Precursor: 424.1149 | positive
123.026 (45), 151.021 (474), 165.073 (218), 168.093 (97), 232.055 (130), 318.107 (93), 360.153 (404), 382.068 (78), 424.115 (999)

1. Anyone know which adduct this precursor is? [M+H]+
2. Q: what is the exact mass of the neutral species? 423.1087
3. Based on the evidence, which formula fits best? C19H22FN3O3S2
4. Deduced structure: CC(C)Sc1ccc(CC(=O)Nc2cc3c(cc2F)N(C)S(=O)(=O)N3C)cc1
5. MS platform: Orbitrap ID-X
6. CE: NCE 20%
